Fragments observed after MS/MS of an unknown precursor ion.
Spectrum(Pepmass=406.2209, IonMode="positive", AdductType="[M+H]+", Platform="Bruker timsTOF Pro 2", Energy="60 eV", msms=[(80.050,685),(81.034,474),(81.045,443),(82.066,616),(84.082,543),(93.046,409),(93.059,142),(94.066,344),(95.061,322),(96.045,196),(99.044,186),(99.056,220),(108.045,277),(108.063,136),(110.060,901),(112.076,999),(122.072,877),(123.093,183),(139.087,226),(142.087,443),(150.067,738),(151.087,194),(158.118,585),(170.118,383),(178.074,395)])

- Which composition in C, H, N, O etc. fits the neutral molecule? C18H27N7O4
- Annotated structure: CCOC(=O)C1CCN(C(=O)CN(C)C(=O)C2=C(C)N(C)c3nnnn3C2)CC1
